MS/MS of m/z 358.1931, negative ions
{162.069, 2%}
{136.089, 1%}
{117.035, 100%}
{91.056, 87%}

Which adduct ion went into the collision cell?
[M-H]-
What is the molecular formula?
C23H25N3O
Interpreted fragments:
117.035 C8H5O-; 91.056 C7H7-
List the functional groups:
amide, benzene ring, pyrazole
Molecular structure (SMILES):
O=C(Nc1cnn(CC2CC2)c1)C(CCc1ccccc1)c1ccccc1
Common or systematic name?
N-[1-(cyclopropylmethyl)-1H-pyrazol-4-yl]-2,4-diphenylbutanamide
Which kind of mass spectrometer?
Bruker timsTOF Pro 2
Which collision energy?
40 eV
Collision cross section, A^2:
202.2
